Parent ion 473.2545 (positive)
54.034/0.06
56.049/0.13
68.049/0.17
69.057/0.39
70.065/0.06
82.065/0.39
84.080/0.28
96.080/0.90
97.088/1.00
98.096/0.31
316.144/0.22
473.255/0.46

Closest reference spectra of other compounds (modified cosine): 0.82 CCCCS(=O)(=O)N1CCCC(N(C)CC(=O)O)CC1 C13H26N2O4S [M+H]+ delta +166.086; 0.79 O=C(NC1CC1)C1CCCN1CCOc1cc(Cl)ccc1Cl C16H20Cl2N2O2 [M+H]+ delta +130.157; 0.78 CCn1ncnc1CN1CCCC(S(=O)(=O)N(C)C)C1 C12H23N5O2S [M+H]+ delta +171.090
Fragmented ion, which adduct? [M+H]+
Neutral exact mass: 472.2474
Possible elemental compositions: C28H32N4O3 (-0.5 ppm), C26H37N2O4P (-4.0 ppm), C22H42F2O4S2 (-4.3 ppm); 76 CHNOPSFCl formulas within 5 ppm
Determine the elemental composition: C28H32N4O3
What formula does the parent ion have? C28H33N4O3+
Diagnostic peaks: 70.065 = pyrrolinium (proline/pyrrolidine immonium)
Annotation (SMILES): C1=CCOCc2cc(ccc2OCCN2CCCC2)Nc2nccc(n2)-c2cccc(c2)COC1
Putative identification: Pacritinib
Instrument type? Orbitrap ID-X
Which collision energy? stepped or merged NCE 20/45/60
